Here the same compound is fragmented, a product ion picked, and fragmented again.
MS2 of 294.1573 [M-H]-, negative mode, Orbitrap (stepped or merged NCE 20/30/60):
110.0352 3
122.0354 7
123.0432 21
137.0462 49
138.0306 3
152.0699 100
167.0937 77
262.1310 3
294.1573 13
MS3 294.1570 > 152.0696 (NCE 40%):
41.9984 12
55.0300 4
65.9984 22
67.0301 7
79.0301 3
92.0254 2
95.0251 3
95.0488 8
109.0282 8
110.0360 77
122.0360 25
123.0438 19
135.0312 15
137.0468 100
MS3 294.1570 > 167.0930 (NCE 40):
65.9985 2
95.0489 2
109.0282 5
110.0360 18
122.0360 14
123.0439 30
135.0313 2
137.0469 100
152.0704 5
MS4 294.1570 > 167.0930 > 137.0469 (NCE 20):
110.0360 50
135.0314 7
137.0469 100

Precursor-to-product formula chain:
C13H20N5O3- -(C7H12NO2)-> C6H8N4O-
C13H20N5O3- -(C6H9NO2)-> C7H11N4O- -(C2H6)-> C5H5N4O-
1. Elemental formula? C13H21N5O3
2. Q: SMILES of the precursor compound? COc1ncnc(N(C)C)c1NC(=O)NC1(C)CCOC1
